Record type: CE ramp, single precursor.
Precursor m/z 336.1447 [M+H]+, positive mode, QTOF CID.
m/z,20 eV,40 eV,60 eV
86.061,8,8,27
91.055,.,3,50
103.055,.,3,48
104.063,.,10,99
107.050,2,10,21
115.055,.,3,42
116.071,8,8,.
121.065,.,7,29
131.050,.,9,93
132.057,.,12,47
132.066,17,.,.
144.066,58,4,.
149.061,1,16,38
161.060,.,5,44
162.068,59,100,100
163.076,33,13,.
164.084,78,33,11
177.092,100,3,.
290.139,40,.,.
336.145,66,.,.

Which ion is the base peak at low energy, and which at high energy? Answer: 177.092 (C11H13O2+) and 162.068 (C10H10O2+), respectively.
For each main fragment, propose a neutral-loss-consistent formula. 290.139 C16H20NO4+; 177.092 C11H13O2+; 164.084 C10H12O2+; 163.076 C10H11O2+; 162.068 C10H10O2+; 161.060 C10H9O2+; 149.061 C9H9O2+; 144.066 C6H10NO3+. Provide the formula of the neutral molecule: C17H21NO6. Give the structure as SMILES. O=C(O)C1COCCN1C(=O)COc1ccc(C=CC)cc1OC.
